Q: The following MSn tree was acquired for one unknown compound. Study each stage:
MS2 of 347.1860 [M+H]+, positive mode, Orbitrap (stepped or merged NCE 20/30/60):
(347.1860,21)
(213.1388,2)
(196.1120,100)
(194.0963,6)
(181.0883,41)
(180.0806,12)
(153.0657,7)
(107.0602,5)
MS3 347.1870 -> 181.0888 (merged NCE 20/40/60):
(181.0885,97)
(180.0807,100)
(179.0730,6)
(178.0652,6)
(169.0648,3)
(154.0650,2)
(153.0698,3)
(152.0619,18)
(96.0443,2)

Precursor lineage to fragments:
C21H23N4O+ -(C8H12N3O)-> C13H11N+
1. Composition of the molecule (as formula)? C21H22N4O
2. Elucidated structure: Cc1ccc(CC(NC(=O)c2n[nH]c3c2CCC3)c2ccccn2)cc1
